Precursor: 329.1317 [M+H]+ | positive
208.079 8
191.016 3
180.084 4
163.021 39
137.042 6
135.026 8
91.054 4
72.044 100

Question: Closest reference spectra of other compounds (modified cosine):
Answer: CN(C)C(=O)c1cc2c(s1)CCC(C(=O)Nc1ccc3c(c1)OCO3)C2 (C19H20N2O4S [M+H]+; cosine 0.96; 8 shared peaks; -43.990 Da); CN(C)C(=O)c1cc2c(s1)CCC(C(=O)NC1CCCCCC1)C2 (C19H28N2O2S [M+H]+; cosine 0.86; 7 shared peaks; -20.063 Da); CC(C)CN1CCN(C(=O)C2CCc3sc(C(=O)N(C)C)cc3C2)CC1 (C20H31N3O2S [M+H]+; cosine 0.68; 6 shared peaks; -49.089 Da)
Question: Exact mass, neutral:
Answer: 328.1245
Question: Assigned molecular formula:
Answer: C18H20N2O2S
Question: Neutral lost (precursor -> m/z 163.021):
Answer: C9H14N2O
Question: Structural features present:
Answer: amide, benzene ring, thiophene
Question: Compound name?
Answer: N2,N2-DIMETHYL-N5-PHENYL-4,5,6,7-TETRAHYDRO-1-BENZOTHIOPHENE-2,5-DICARBOXAMIDE
Question: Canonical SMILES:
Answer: CN(C)C(=O)c1cc2c(s1)CCC(C(=O)Nc1ccccc1)C2
Question: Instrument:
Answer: Orbitrap ID-X
Question: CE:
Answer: NCE 60
